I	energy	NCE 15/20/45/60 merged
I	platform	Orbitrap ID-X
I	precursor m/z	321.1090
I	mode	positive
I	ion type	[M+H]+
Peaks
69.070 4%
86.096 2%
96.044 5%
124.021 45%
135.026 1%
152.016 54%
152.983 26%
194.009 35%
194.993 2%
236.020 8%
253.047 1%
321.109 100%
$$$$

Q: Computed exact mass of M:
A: 320.1017
Q: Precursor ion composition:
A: C16H21N2OS2+
Q: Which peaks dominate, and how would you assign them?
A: 194.009 C9H8NS2+, 152.016 C7H6NOS+, 124.021 C6H6NS+
Q: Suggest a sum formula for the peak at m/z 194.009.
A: C9H8NS2+
Q: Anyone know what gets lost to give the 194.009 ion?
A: C7H13NO
Q: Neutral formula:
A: C16H20N2OS2
Q: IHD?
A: 8
Q: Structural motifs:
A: amide, thiophene, thiazole
Q: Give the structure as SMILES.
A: Cc1nc(-c2cccs2)c(CCC(=O)NC2CCCC2)s1
